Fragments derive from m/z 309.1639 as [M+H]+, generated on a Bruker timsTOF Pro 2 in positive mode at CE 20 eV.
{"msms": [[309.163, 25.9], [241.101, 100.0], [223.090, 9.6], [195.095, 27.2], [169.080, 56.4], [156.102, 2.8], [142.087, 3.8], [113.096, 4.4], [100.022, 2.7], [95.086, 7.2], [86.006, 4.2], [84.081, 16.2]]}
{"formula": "C16H24N2O2S", "smiles": "CC(OC1CCCC1)C(=O)N1CCCCC1c1nccs1"}
